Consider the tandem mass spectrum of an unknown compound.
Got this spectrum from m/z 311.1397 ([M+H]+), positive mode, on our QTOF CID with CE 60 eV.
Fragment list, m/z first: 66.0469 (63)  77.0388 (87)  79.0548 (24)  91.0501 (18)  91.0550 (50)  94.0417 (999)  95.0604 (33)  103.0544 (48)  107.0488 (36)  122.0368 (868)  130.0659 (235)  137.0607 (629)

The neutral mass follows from [M+H]+ as 311.1397 - 1.0073 = 310.1324 Da.
With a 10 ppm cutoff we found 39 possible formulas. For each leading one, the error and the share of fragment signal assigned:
C11H18N8OS 0.0 ppm, 100%
C15H19FN2O4 -1.5 ppm, 100%
C18H18N2O3 +2.2 ppm, 100%
Coverage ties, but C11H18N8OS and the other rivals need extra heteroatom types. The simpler C18H18N2O3 is right (+2.2 ppm; RDBE 11).
Formulas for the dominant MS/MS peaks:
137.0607 C8H9O2+, loss of C10H10N2O
130.0659 C9H8N+, loss of C9H11NO3
122.0368 C7H6O2+, loss of C11H13N2O
107.0488 C7H7O+, loss of C11H12N2O2; hydroxybenzyl
103.0544 C8H7+, loss of C10H12N2O3
94.0417 C6H6O+, loss of C12H13N2O2
91.0550 C7H7+, loss of C11H12N2O3; benzyl/tropylium
77.0388 C6H5+, loss of C12H14N2O3; phenyl
66.0469 C5H6+, loss of C13H13N2O3
Verdict: COc1cc(CNC(=O)Cn2ccc3ccccc32)ccc1O (formula C18H18N2O3).
